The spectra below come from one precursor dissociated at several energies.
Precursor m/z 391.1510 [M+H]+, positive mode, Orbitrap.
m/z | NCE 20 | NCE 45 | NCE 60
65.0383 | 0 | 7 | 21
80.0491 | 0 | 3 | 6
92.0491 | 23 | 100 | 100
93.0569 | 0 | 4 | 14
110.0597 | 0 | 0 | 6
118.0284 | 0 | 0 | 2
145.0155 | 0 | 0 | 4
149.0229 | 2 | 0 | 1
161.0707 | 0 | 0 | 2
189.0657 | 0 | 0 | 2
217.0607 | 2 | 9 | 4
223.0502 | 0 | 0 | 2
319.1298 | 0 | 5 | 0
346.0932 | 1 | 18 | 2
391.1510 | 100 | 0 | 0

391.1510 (C20H19N6O3+) dominates at low energy and 92.0491 (C6H6N+) at high energy.
{"fragments": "346.0932 C18H12N5O3+; 93.0569 C6H7N+; 92.0491 C6H6N+", "formula": "C20H18N6O3", "smiles": "CCn1c(=O)[nH]c2cc(C(=O)Nc3cnn(Cc4cccnc4)c3)ccc2c1=O"}
